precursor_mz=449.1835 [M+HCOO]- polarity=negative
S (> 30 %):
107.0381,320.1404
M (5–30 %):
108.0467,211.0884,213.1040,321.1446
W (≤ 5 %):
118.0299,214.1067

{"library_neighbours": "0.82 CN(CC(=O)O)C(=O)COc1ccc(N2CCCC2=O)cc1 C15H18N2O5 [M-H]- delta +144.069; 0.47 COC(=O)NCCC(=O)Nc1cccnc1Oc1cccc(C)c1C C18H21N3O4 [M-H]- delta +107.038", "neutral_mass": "404.1848", "candidate_formulas": "C23H24N4O3 (+1.1 ppm), C21H29N2O4P (-3.0 ppm), C13H25FN10O2S (-3.4 ppm), C10H29ClN10O3S (+4.9 ppm); 116 CHNOPSFCl formulas within 10 ppm", "formula": "C23H24N4O3", "smiles": "O=C(Nc1cccc(C(=O)N2CCCCC2c2nc3ccccc3o2)c1)NC1CC1", "instrument": "Bruker timsTOF Pro 2", "collision_energy": "40 eV", "ccs": "215.2"}
